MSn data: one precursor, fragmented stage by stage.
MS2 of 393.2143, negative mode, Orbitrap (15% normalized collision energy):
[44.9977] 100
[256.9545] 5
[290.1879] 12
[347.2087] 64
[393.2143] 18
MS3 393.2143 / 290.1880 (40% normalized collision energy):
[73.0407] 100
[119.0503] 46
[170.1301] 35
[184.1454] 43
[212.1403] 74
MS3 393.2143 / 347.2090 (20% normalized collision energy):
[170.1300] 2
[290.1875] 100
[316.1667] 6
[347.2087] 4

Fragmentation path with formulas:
C19H29N4O5-, minus C3H5NO3 gives C16H24N3O2-
C19H29N4O5-, minus CH2O2 gives C18H27N4O3-
- Adduct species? [M+HCOO]-
- Formula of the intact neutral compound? C18H28N4O3
- What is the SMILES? CNC(=O)NCC(=O)NCC1CCN(CC(O)c2ccccc2)CC1
